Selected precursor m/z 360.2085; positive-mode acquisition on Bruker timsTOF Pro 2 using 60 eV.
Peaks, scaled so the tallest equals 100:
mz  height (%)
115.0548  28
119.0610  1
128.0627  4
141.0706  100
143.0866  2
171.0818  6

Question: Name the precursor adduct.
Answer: [M+H]+
Question: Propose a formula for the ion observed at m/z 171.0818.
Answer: C12H11O+
Question: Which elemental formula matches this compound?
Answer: C23H25N3O
Question: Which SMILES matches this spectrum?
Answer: COc1ccc2ccccc2c1CNC(c1nc2ccccc2[nH]1)C(C)C
